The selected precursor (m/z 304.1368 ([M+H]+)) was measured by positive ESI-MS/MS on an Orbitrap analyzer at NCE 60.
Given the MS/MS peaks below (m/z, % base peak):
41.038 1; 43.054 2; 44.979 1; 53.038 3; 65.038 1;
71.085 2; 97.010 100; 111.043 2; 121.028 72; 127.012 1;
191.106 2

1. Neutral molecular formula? C17H21NO2S
2. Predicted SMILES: CC(C)CCOc1ccc(C(=O)NCc2cccs2)cc1
